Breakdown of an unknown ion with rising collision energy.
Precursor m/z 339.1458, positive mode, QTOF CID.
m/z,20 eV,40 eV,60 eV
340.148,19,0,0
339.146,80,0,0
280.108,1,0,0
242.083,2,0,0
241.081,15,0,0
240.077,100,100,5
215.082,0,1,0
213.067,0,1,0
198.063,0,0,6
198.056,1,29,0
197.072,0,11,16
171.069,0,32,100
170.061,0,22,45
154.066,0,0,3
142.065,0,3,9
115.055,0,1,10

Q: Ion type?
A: [M+H]+
Q: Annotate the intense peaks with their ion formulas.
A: 240.077 C13H10N3O2+, 170.061 C11H8NO+
Q: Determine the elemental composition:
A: C18H18N4O3
Q: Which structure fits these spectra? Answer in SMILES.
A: o1nc(C(C)(C)NC(C)=O)nc1-c1cccc(Oc2ccncc2)c1
